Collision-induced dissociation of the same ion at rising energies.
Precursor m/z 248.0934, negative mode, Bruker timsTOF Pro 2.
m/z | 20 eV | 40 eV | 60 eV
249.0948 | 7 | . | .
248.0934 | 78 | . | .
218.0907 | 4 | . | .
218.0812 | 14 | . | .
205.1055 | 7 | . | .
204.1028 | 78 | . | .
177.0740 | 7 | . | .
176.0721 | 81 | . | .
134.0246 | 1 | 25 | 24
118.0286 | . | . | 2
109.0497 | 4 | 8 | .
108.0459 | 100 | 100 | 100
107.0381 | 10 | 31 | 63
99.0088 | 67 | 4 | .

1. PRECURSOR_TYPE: [M-H]-
2. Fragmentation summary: 218.0812 C12H12NO3-; 204.1028 C12H14NO2-; 176.0721 C10H10NO2-; 134.0246 C7H4NO2-; 108.0459 C6H6NO-; 107.0381 C6H5NO-; 99.0088 C4H3O3-
3. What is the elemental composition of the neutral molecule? C13H15NO4
4. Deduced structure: CCOc1ccccc1N1CC(C(=O)O)CC1=O
